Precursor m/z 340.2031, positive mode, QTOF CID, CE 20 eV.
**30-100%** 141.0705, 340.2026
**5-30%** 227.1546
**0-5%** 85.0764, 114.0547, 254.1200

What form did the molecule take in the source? [M+H]+. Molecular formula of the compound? C20H25N3O2. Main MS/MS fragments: 227.1546 C15H19N2+, 141.0705 C11H9+. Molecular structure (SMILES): CC(=O)NC(C)C(=O)N1CCN(Cc2cccc3ccccc23)CC1.
